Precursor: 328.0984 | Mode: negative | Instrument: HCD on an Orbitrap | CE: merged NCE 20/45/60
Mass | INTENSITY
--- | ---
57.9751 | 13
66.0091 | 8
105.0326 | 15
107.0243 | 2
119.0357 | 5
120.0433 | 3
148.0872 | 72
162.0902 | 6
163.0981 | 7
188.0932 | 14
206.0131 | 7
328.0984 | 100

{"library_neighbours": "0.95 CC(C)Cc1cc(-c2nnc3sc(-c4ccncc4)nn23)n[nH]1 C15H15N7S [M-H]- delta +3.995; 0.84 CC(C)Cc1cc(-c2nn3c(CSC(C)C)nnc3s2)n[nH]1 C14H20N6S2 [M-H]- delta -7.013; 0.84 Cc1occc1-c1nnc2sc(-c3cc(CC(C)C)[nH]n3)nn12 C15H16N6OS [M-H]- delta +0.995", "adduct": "[M-H]-", "candidate_formulas": "C10H20FN3O6S (0.0 ppm), C14H15N7OS (-0.6 ppm), C12H17FN5O3P (+1.1 ppm); 31 CHNOPSFCl formulas within 5 ppm", "formula": "C14H15N7OS", "precursor_ion": "C14H14N7OS-", "smiles": "Cc1cc(-c2nn3c(-c4cc(CC(C)C)[nH]n4)nnc3s2)no1"}
